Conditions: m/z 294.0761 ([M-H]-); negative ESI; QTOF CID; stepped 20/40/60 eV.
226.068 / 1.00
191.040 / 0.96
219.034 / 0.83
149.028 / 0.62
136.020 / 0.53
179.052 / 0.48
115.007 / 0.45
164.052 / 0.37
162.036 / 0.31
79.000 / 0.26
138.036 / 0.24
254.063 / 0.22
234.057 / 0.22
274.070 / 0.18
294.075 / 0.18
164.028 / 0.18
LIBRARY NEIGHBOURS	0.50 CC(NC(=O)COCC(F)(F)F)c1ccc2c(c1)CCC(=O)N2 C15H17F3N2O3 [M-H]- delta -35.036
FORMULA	C12H13F4NO3
PRECURSOR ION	C12H12F4NO3-
RDBE	5
GROUPS	amide, methoxy, benzene ring, trifluoromethyl, aryl fluoride
SMILES	O(C)c1ccc(CNC(=O)COCC(F)(F)F)cc1F
